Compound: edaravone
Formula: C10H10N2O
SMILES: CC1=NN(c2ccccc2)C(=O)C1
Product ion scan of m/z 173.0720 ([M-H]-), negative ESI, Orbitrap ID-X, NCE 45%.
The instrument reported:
# mass/charge | RA
41.003 | 10.5
41.998 | 6.6
52.019 | 7.3
65.998 | 35.5
92.050 | 100.0
118.066 | 7.4
157.040 | 7.0
173.071 | 31.9
